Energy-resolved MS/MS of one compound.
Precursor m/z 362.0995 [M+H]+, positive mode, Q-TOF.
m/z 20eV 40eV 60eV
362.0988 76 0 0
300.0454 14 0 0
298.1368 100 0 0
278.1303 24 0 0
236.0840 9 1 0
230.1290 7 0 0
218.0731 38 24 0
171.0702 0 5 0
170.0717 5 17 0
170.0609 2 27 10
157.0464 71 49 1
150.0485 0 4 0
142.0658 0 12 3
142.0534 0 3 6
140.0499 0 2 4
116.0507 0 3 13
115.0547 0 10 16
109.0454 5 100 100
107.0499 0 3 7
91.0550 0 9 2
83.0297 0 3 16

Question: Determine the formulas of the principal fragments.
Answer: 300.0454 C11H11FN3O4S+, 157.0464 C8H7F2O+
Question: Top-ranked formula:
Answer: C14H17F2N3O4S
Question: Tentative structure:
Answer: CCCn1c(CO)nnc1S(=O)(=O)Cc1ccccc1OC(F)F
